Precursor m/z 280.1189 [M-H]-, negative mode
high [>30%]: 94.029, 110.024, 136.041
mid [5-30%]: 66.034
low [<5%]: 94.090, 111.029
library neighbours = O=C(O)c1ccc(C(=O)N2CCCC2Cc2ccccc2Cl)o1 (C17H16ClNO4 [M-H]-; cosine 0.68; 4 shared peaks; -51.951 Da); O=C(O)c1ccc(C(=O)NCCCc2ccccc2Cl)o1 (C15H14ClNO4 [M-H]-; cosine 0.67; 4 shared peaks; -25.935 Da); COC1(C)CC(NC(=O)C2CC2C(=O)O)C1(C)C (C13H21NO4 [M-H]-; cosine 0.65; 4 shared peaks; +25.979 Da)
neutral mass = 281.1263
formula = C14H19NO5
smiles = COC1(C)CC(NC(=O)c2ccc(C(=O)O)o2)C1(C)C
name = 5-[(3-methoxy-2,2,3-trimethylcyclobutyl)carbamoyl]furan-2-carboxylic acid
instrument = Bruker timsTOF Pro 2
collision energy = 60 eV
ccs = 175.6
